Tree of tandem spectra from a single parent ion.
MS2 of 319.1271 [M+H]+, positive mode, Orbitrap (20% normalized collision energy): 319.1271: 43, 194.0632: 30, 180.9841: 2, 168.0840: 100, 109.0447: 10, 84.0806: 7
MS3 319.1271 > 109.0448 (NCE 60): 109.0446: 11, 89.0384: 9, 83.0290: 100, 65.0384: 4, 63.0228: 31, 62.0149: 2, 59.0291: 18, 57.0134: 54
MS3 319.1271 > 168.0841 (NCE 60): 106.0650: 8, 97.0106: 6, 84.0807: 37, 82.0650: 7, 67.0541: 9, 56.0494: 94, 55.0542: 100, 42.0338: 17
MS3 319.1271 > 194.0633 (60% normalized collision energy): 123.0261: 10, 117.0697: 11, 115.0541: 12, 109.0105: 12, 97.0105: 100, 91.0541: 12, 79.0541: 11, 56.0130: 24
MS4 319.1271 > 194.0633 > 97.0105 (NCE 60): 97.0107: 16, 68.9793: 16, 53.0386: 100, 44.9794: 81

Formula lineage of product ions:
C17H20FN2OS+ -(C10H14N2OS)-> C7H6F+
C17H20FN2OS+ -(C8H6FNO)-> C9H14NS+
C17H20FN2OS+ -(C7H8FN)-> C10H12NOS+ -(C5H7NO)-> C5H5S+
Which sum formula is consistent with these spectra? C17H19FN2OS. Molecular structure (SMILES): O=C(NCc1ccc(F)cc1)N1CCC(c2cccs2)CC1.
